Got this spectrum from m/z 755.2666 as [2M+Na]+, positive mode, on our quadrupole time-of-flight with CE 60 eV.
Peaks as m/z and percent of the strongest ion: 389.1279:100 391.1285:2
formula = C21H19FN2O3
